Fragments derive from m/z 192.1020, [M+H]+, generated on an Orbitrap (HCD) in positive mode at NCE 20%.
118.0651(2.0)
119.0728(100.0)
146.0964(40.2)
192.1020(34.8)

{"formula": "C11H13NO2", "fragments": "146.0964 C10H12N+; 119.0728 C8H9N+", "neutral_losses": "CH2O2 (formic acid (or H2O + CO)) to 146.0964", "smiles": "CC(C(=O)O)N1CCc2ccccc21"}
